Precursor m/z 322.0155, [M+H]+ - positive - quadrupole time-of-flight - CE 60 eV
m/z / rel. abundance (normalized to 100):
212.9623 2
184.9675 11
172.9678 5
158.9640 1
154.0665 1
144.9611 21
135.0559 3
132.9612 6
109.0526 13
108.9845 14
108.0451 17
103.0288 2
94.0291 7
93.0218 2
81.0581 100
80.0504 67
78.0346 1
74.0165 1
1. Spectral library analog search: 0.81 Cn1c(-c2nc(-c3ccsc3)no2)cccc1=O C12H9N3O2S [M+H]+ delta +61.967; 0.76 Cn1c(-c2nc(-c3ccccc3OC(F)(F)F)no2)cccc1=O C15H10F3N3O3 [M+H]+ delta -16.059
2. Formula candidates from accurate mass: C14H9Cl2N3O2 (+3.2 ppm), C10H7N7O2S2 (-6.4 ppm), C17H5ClFN3O (-7.1 ppm), C9H7Cl2F2N7 (-8.0 ppm), C8H3F4N7OS (+8.2 ppm); 76 CHNOPSFCl formulas within 10 ppm
3. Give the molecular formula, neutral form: C14H9Cl2N3O2
4. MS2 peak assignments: 144.9611 C6H3Cl2+, 108.9845 C6H2Cl+, 108.0451 C6H6NO+, 81.0581 C5H7N+, 80.0504 C5H6N+
5. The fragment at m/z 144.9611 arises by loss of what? C8H7N3O2
6. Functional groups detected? benzene ring; pyridine; aryl chloride
7. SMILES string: Cn1c(-c2nc(-c3ccc(Cl)c(Cl)c3)no2)cccc1=O
